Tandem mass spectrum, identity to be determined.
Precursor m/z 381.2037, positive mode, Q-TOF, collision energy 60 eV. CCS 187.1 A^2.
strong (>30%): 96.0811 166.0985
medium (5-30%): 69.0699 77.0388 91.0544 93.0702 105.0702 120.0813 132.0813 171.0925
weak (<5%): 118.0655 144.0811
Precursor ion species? [M+H]+
What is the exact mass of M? 380.1961
Write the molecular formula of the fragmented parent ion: C20H25N6O2+
m/z 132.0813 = C9H10N+
Product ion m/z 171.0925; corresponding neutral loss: C9H14N4O2
Which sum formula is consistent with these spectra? C20H24N6O2
Which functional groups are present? amide; benzene ring; pyrazole
Structure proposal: c1ccnn1Cc1ccccc1CNC(=O)Cn1nc2n(c1=O)CCCCC2
